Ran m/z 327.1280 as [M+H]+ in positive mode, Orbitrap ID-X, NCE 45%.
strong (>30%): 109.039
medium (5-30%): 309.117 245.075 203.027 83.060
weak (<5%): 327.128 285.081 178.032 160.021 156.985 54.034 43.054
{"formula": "C17H18N4OS", "smiles": "CC(C)c1ccc(-c2csc(NC(=O)c3ccnn3C)n2)cc1"}
